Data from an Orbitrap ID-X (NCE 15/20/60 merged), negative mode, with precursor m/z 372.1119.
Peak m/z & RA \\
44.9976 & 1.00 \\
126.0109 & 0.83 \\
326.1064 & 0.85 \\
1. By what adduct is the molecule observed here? [M+HCOO]-
2. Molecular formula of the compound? C18H18ClN3O
3. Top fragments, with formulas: 326.1064 C18H17ClN3O-
4. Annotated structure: Cc1cc2cc(CNC(=O)Nc3ccc(Cl)cc3)ccc2n1C
